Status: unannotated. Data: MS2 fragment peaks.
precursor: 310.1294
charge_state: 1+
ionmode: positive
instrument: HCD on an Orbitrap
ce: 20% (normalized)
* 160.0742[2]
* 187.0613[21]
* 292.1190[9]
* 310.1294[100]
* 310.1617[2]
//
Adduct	[M+H]+
Formula	C16H15N5O2
Smiles	O=C(Nc1cn[nH]c1-c1ccccn1)c1noc2c1CCCC2
